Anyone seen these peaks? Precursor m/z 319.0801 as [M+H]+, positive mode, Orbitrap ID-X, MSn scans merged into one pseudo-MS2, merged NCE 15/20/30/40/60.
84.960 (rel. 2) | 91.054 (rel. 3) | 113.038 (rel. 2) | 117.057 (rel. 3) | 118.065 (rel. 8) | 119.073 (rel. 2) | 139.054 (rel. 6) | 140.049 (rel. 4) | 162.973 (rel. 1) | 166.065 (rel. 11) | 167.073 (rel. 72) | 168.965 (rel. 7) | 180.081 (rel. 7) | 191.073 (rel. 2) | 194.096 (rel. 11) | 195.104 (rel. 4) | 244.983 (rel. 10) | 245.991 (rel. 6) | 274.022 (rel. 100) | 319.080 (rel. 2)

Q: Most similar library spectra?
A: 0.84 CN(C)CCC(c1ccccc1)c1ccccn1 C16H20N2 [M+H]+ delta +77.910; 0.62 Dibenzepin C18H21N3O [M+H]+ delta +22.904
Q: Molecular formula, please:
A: C16H19BrN2
Q: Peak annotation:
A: 274.022 C14H13BrN+; 167.073 C12H9N+; 166.065 C12H8N+
Q: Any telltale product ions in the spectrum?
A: 91.054 = benzyl/tropylium
Q: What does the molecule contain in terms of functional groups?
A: tertiary amine; benzene ring; pyridine; aryl bromide
Q: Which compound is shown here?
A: Brompheniramine
Q: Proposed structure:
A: C(CC(c1ccc(Br)cc1)c1ccccn1)N(C)C
